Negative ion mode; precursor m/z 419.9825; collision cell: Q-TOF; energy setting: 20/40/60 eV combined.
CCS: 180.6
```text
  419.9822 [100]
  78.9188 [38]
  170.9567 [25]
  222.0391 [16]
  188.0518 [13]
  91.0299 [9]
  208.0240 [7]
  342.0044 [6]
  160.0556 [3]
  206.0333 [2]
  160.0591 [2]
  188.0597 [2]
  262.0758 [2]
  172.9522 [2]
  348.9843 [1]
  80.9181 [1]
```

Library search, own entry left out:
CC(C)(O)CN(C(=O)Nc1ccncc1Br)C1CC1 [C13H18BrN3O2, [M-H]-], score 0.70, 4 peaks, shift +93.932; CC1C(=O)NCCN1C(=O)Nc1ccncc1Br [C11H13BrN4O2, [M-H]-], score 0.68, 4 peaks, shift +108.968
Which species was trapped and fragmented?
[M-H]-
Which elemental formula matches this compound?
C17H13BrFN3O2S
Class-specific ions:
78.9188 = bromide
Proposed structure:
Cc1sc(=O)n(CC(=O)Nc2ccncc2Br)c1-c1ccc(F)cc1
